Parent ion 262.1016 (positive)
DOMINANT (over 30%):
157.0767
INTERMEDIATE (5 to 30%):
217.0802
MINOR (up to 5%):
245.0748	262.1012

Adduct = [M+H]+
Neutral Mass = 261.0936
Candidate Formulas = C13H15N3OS (+2.8 ppm), C10H13F6N (-3.4 ppm), C11H17FNO3P (+5.0 ppm), C7H17F2N3O3S (-5.9 ppm), C9H15N3O6 (-6.7 ppm); 23 CHNOPSFCl formulas within 10 ppm
Formula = C13H15N3OS
Rdbe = 8
Smiles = CC(SCc1ccn(-c2ccccc2)n1)C(N)=O
Name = 2-{[(1-phenyl-1H-pyrazol-3-yl)methyl]sulfanyl}propanamide
Instrument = Bruker timsTOF Pro 2
Collision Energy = 20 eV
Ccs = 156.3
